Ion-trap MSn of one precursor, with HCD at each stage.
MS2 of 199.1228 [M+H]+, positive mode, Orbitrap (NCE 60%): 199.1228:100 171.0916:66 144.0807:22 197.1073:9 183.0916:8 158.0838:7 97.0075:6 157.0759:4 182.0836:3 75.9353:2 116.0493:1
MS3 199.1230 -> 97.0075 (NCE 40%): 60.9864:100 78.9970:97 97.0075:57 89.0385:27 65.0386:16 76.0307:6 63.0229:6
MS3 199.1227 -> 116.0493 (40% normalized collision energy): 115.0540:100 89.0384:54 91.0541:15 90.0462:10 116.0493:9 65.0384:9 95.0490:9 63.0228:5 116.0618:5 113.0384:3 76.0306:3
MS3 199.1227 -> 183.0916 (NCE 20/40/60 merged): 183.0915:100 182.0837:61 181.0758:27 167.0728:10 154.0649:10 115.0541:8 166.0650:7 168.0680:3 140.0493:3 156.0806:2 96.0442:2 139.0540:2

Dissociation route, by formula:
C13H15N2+ -(CH4)-> C12H11N2+
Question: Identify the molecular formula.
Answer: C13H14N2
Question: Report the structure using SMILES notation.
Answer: Nc1c2c(nc3ccccc13)CCCC2
Question: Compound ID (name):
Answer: Tacrine
